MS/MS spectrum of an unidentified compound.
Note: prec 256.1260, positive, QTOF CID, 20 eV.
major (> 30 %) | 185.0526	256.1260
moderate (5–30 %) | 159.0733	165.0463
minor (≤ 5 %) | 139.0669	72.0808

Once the [M+H]+ adduct is accounted for, M = 256.1260 - 1.0073 = 255.1187 Da.
Candidates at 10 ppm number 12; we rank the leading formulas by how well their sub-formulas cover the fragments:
C12H15F2N3O +1.6 ppm, 100%
C14H19ClFN -1.1 ppm, 92%
C15H14FN3 +6.1 ppm, 92%
Only C12H15F2N3O explains m/z 159.0733, assigning it to C7H9F2N2+; C15H14FN3 does not.
C12H15F2N3O (+1.6 ppm, RDBE 6) gives the best fit to the product ions.
Assigned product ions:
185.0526 C8H7F2N2O+, loss of C4H9N
165.0463 C8H6FN2O+, loss of C4H10FN
159.0733 C7H9F2N2+, loss of C5H7NO
139.0669 C7H8FN2+, loss of C5H8FNO
Parts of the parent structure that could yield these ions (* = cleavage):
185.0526 *C(=O)Nc1cnc(C(F)F)c(C)c1
159.0733 *Nc1cnc(C(F)F)c(C)c1
In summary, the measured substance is Cc1cc(NC(=O)NC2CC2C)cnc1C(F)F, of composition C12H15F2N3O.
